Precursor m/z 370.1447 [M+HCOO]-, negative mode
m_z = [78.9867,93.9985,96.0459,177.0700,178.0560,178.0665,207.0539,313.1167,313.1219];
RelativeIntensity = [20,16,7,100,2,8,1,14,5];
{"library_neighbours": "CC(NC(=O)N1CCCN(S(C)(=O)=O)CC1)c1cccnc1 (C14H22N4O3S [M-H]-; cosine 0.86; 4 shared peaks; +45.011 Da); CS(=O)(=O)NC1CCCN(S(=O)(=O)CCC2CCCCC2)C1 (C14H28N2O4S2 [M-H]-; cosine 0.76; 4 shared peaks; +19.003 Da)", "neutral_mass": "325.1460", "formula": "C15H23N3O3S", "rdbe": "6", "groups": "sulfonamide, urea, benzene ring, piperidine", "smiles": "Cc1ccccc1CNC(=O)NC1CCN(S(C)(=O)=O)CC1", "instrument": "Bruker timsTOF Pro 2", "collision_energy": "40 eV", "ccs": "188.6"}
